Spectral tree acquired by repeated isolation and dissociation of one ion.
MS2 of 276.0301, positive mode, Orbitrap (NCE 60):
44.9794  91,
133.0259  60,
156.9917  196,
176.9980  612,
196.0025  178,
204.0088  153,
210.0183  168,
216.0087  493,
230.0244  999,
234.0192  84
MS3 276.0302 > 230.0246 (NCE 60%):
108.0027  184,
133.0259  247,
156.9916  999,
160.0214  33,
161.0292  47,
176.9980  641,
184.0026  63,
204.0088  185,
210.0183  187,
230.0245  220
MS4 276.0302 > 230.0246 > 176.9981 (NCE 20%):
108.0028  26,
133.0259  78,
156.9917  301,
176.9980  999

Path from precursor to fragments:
C11H9F3NO2S+ -(CH2O2)-> C10H7F3NS+ -(C3H3N)-> C7H4F3S+
{"adduct": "[M+H]+", "formula": "C11H8F3NO2S", "smiles": "O=C(O)CCc1nc2cc(C(F)(F)F)ccc2s1"}
